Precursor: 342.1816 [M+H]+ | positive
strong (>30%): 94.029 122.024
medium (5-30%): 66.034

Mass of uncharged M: 341.1739
Top-ranked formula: C19H23N3O3
Which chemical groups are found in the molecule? amide, tertiary amine, benzene ring, pyridine, morpholine
Assigned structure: CN(CC1OCCN(C)C1c1ccccc1)C(=O)c1ccc(O)nc1
MS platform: Bruker timsTOF Pro 2
Which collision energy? 60 eV
Collision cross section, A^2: 184.9
